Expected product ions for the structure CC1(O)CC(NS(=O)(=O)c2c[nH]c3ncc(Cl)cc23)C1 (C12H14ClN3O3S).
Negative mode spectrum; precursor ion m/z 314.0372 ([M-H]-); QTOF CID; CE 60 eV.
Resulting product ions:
peaks = [(151.0064, 100, "C7H4ClN2-"), (149.9995, 82), (115.0302, 37, "C7H3N2-"), (114.0219, 10), (148.9914, 9, "C7H2ClN2-"), (165.9939, 8), (77.9658, 3, "NO2S-")]
